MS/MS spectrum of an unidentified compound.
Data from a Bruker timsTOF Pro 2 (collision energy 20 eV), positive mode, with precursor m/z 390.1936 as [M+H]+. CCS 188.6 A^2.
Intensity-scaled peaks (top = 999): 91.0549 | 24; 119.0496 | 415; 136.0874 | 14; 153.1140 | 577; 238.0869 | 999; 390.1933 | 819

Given [M+H]+, one obtains M = 390.1936 - 1.0073 = 389.1863 Da.
Mass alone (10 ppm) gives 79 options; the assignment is C22H23N5O2, error +3.0 ppm, RDBE 14.
Annotated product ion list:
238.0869 C15H12NO2+, loss of C7H12N4
153.1140 C7H13N4+, loss of C15H11NO2
119.0496 C8H7O+, loss of C14H17N5O
Substructures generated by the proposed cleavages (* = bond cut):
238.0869 *C(=O)c1ccccc1NC(=O)c1cccc(C)c1
153.1140 *NC1CCc2nc(C)nn2C1
119.0496 *C(=O)c1cccc(C)c1
Best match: Cc1cccc(C(=O)Nc2ccccc2C(=O)NC2CCc3nc(C)nn3C2)c1 [C22H23N5O2]
